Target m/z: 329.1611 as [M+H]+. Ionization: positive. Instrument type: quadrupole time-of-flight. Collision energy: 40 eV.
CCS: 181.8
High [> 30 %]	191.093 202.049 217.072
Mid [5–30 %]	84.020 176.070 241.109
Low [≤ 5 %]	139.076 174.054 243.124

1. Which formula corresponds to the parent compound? C17H20N4O3
2. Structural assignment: C=C(C)C1OCCC1C(=O)Nc1nnc(-c2ccccc2OC)[nH]1
